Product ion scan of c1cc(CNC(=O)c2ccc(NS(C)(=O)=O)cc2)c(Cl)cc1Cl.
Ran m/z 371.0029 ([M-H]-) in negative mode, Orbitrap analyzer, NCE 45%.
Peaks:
5 to 30% at m/z 76.9698 [CHO2S-],134.0481 [C7H6N2O-],195.0226 [C8H7N2O2S-],371.0014 [C15H13Cl2N2O3S-].
over 30% at m/z 92.0501 [C6H6N-],117.0454 [C7H5N2-],292.0166 [C14H10Cl2N2O-],293.0244 [C14H11Cl2N2O-].
